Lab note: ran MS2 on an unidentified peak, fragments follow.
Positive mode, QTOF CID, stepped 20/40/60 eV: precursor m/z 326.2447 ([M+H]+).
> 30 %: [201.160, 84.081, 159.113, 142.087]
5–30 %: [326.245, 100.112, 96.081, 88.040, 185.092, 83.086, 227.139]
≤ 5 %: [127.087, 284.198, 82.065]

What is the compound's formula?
C17H31N3O3
Inferred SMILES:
CC(C)OCC(=O)N1CCC(NC(=O)NC2CCCCC2)CC1
